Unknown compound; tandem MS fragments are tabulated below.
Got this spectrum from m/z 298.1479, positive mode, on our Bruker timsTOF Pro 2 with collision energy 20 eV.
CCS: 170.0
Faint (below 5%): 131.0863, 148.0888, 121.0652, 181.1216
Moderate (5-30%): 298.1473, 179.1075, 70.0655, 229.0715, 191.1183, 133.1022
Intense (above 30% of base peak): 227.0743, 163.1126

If [M+H]+ is correct, the neutral compound is 298.1479 - 1.0073 = 297.1406 Da.
Of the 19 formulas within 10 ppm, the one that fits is C15H23NO3S (+2.6 ppm, RDBE 5).
Identify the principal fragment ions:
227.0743 C11H15O3S+, loss of pyrrolidine (C4H9N)
163.1126 C11H15O+, loss of C4H9NO2S
133.1022 C10H13+, loss of C5H11NO3S
131.0863 C10H11+, loss of C5H13NO3S
70.0655 C4H8N+, loss of C11H16O3S; pyrrolinium (proline/pyrrolidine immonium)
These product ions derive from COc1cc(C)c(S(=O)(=O)N2CCCC2)cc1C(C)C, molecular formula C15H23NO3S.
